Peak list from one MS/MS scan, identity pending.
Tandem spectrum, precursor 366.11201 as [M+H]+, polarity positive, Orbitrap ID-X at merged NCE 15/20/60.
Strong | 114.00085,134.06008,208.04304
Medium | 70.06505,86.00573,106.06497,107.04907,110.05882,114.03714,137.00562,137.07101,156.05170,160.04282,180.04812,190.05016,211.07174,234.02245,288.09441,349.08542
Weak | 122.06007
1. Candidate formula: C16H19N3O5S
2. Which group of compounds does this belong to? Beta lactams
3. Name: amoxicillin
4. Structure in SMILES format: CC1(C)SC2C(NC(=O)C(N)c3ccc(O)cc3)C(=O)N2C1C(=O)O
